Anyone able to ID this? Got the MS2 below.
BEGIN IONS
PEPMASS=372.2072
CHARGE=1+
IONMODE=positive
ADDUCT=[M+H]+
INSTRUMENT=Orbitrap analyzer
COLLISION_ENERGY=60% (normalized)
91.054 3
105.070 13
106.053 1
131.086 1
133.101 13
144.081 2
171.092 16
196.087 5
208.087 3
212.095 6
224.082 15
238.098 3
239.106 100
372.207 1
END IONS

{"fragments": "239.106 C14H13N3O+; 224.082 C13H10N3O+; 196.087 C12H10N3+; 133.101 C10H13+; 105.070 C8H9+", "diagnostic_ions": "91.054 = benzyl/tropylium", "formula": "C24H25N3O", "groups": "methoxy, aniline nitrogen, benzene ring, imidazole", "smiles": "COc1ccc(-n2cnc3cc(NCc4ccc(C(C)C)cc4)ccc32)cc1"}
